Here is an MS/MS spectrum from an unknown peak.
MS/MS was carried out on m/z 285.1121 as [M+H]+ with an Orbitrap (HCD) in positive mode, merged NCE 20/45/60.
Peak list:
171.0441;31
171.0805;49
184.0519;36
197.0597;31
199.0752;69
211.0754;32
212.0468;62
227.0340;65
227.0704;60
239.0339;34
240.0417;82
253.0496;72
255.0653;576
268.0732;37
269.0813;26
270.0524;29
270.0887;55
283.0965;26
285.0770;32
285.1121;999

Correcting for [M+H]+, the parent compound comes out at 285.1121 - 1.0073 = 284.1048 Da.
Neutral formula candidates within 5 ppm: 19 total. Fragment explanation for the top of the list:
C17H16O4 -0.1 ppm, 90%
C8H18FN4O4P -0.5 ppm, 91%
C7H14F2N6O4 +1.3 ppm, 86%
Rather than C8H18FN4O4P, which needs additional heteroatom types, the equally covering C17H16O4 is selected (-0.1 ppm, RDBE 10).
Given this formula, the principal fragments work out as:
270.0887 C16H14O4+, loss of a methyl radical (CH3)
268.0732 C16H12O4+, loss of CH5
255.0653 C15H11O4+, loss of C2H6
240.0417 C14H8O4+, loss of C3H9
227.0704 C14H11O3+, loss of C3H6O
212.0468 C13H8O3+, loss of C4H9O
211.0754 C14H11O2+, loss of C3H6O2 (methyl acetate or propionic acid)
199.0752 C13H11O2+, loss of C4H6O2
197.0597 C13H9O2+, loss of C4H8O2
Rough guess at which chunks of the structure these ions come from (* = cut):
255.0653 *C(C)(C)c1c2occc2c(OC)c2ccc(=O)oc12
227.0704 *c1c2ccoc2c(C(*)(C)C)c2oc(=O)ccc12
The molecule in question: Furopinnarin (C17H16O4), SMILES C=CC(C)(C)c1c2occc2c(OC)c2ccc(=O)oc12.
